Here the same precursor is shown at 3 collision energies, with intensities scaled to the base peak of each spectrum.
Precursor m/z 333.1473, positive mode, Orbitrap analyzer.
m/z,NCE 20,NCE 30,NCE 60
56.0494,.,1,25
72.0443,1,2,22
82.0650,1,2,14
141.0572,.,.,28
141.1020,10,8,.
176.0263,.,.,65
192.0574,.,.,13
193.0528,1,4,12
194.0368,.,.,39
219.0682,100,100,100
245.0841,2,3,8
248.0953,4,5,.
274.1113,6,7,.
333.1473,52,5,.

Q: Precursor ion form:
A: [M+H]+
Q: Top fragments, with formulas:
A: 219.0682 C12H12ClN2+; 193.0528 C10H10ClN2+; 176.0263 C10H7ClN+; 141.1020 C7H13N2O+; 141.0572 C10H7N+; 82.0650 C5H8N+; 72.0443 C3H6NO+; 56.0494 C3H6N+
Q: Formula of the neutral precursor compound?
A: C17H21ClN4O
Q: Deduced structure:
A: CNC(=O)CN1CCN(c2ccc3ccc(Cl)c(C)c3n2)CC1
